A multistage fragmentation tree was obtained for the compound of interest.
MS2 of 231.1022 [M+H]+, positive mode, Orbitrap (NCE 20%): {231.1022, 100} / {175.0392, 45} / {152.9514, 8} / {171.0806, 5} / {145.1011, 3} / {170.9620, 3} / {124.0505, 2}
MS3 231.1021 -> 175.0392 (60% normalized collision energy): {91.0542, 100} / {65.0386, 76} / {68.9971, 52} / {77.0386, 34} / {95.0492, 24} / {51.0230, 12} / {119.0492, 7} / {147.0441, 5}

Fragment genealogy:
C14H15O3+ -(C4H8)-> C10H7O3+
Proposed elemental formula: C14H14O3
Classify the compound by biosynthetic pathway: Shikimates and Phenylpropanoids / Coumarins
Deduced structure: CC(C)=CCc1cc2ccc(=O)oc2cc1O
Compound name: Demethylsuberosin
